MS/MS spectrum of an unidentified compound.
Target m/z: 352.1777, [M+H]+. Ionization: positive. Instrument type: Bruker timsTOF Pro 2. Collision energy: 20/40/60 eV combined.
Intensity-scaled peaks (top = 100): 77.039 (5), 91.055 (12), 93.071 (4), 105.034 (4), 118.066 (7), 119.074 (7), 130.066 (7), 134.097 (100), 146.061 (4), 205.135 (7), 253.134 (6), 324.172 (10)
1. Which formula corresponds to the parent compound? C19H21N5O2
2. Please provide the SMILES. CN(C)c1cccc(CNC(=O)CCn2nnc3ccccc3c2=O)c1
3. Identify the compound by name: N-{[3-(dimethylamino)phenyl]methyl}-3-(4-oxo-3,4-dihydro-1,2,3-benzotriazin-3-yl)propanamide
